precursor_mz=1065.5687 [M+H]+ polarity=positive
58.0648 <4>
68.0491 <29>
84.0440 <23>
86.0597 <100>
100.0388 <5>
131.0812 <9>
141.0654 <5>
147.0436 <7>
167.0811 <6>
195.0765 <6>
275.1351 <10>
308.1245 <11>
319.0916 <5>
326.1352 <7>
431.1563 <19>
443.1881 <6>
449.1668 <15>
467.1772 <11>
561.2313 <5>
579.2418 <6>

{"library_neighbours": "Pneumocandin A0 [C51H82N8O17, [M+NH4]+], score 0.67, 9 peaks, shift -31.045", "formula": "C50H80N8O17", "rdbe": "15", "np_class": "Amino acids and Peptides / Oligopeptides / Cyclic peptides", "smiles": "CCC(C)CC(C)CCCCCCCCC(=O)NC1CC(O)C(O)NC(=O)C2C(O)CCN2C(=O)C(C(O)CC(N)=O)NC(=O)C(C(O)C(O)c2ccc(O)cc2)NC(=O)C2CC(O)CN2C(=O)C(C(C)O)NC1=O", "name": "Pneumocandin B0", "main_family": "Helotiaceae", "instrument": "Orbitrap ID-X", "collision_energy": "merged NCE 15/20/60"}
